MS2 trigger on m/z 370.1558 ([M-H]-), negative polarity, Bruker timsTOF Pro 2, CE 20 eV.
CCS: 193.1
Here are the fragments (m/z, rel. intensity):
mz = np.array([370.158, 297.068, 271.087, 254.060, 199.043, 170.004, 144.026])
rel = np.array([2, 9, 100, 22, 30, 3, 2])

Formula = C15H25N5O4S
Fragments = 297.068 C11H13N4O4S-, 271.087 C10H15N4O3S-, 254.060 C10H12N3O3S-
Smiles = CC(Sc1n[nH]c(=O)n1CC1CCCO1)C(=O)NC(=O)NC(C)(C)C
